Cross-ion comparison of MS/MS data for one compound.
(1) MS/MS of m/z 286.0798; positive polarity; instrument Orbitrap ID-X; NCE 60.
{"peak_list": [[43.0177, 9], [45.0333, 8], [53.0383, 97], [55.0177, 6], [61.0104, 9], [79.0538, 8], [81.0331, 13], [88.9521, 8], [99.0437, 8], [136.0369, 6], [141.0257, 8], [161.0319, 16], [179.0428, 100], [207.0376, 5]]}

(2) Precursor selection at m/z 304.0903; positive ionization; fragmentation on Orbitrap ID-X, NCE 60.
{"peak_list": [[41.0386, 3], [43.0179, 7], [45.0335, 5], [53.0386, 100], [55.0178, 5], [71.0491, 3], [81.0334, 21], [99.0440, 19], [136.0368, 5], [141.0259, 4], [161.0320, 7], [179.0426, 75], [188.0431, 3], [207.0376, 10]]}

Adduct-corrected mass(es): 303.0831 from 286.0798 as [M+H-H2O]+; 303.0830 from 304.0903 as [M+H]+.
1. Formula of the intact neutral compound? C12H12F3N3O3
2. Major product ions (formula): from the [M+H]+ precursor, 161.0320 C6H4F3N2+, 99.0440 C5H7O2+, 81.0334 C5H5O+, 53.0386 C4H5+, 43.0179 C2H3O+
3. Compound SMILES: O=C(NCC1(C(=O)O)CC1)c1nc(C)cc(C(F)(F)F)n1
